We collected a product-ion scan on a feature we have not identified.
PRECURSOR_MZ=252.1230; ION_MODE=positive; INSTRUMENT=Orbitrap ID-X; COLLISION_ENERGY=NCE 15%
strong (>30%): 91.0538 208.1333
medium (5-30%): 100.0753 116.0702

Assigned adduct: [M+H]+. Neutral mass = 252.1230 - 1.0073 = 251.1157 Da.
Exam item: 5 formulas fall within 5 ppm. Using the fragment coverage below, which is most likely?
C13H17NO4 -0.1 ppm, 100%
C8H18ClN5O2 +3.3 ppm, 17%
C7H18N5O3P +4.0 ppm, 17%
C10H18FNO5 -4.7 ppm, 51%
Scoring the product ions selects C13H17NO4 (mass error -0.1 ppm, RDBE 6).
Observed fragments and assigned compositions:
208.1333 C12H18NO2+, loss of carbon dioxide (CO2)
116.0702 C5H10NO2+, loss of C8H8O2
100.0753 C5H10NO+, loss of C8H8O3
91.0538 C7H7+, loss of C6H11NO4; benzyl/tropylium
Substructures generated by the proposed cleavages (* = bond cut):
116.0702 *N1CC(O)CC1CO
91.0538 *Cc1ccccc1
The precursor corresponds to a C13H17NO4 species with structure O=C(OCc1ccccc1)N1CC(O)CC1CO.
